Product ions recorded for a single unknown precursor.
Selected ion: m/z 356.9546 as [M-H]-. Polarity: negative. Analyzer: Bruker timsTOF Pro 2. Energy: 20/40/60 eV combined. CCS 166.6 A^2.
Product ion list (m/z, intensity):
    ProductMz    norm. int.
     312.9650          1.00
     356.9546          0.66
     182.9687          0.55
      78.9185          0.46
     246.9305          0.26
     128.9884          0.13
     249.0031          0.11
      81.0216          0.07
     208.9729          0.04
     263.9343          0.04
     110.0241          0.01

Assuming [M-H]-, what neutral mass results? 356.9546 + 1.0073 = 357.9619 Da.
Elemental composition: C12H11BrN2O4S, -1.2 ppm, RDBE 8.
Breaking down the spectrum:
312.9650 C11H10BrN2O2S-, loss of carbon dioxide (CO2)
246.9305 C7H6BrNO2S-, loss of C5H4NO2
182.9687 C7H6BrN-, loss of C5H4NO4S
128.9884 C4H3NO2S-, loss of C8H7BrNO2
78.9185 Br-, loss of C12H10N2O4S; bromide
Bond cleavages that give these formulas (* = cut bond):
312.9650 *c1cc(S(=O)(=O)Nc2ccc(Br)c(C)c2)c[nH]1
246.9305 *S(=O)(=O)Nc1ccc(Br)c(C)c1
182.9687 *Nc1ccc(Br)c(C)c1
128.9884 *c1cc(S(*)(=O)=O)c[nH]1
Answer: 4-[(4-bromo-3-methylphenyl)sulfamoyl]-1H-pyrrole-2-carboxylic acid; C12H11BrN2O4S; Cc1cc(NS(=O)(=O)c2c[nH]c(C(=O)O)c2)ccc1Br
